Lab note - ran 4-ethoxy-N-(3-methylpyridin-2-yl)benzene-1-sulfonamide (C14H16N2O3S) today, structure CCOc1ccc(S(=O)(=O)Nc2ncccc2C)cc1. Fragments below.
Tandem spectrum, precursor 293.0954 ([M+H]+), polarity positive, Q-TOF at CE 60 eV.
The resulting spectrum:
#1 mz:77.0399 i:30 label:C6H5+
#2 mz:80.0507 i:100 label:C5H6N+
#3 mz:81.0343 i:13
#4 mz:91.0424 i:38 label:C6H5N+
#5 mz:91.0551 i:17 label:C7H7+
#6 mz:92.0264 i:7 label:C6H4O+
#7 mz:94.0422 i:4 label:C6H6O+
#8 mz:107.0612 i:50 label:C6H7N2+
#9 mz:108.0688 i:90 label:C6H8N2+
#10 mz:109.0292 i:18
#11 mz:141.0010 i:3 label:C6H5O2S+
#12 mz:155.0611 i:4
#13 mz:169.0767 i:24
#14 mz:170.0840 i:28
#15 mz:181.0762 i:9
#16 mz:182.0830 i:5
#17 mz:184.0644 i:14
#18 mz:197.0717 i:7
#19 mz:198.0793 i:13
#20 mz:199.0867 i:22
CCS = 168.4
